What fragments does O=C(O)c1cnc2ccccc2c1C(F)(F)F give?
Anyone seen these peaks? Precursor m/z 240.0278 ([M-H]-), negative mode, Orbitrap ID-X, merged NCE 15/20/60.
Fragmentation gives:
n	m/e	int	label
1	68.995	176	CF3-
2	126.035	48	C9H4N-
3	156.025	48	C10H3FN-
4	176.031	74	C10H4F2N-
5	196.038	1000	C10H5F3N-
6	240.028	31	C11H5F3NO2-
